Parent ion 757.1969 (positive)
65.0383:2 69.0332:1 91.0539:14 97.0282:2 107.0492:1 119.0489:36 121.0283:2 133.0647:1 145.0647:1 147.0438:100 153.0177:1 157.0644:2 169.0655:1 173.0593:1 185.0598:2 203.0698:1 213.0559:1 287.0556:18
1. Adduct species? [M+H]+
2. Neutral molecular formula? C36H36O18
3. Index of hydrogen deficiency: 19
4. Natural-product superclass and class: Shikimates and Phenylpropanoids > Flavonoids
5. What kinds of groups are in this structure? ester; phenol; alcohol; glycoside; benzene ring
6. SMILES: c1(C=CC(=O)OC2C(Oc3c(-c4ccc(O)cc4)oc4cc(OC5OC(CO)C(O)C(O)C5O)cc(O)c4c3=O)OC(CO)C(O)C2O)ccc(O)cc1
7. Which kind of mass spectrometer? Orbitrap ID-X
8. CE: 60% (normalized)
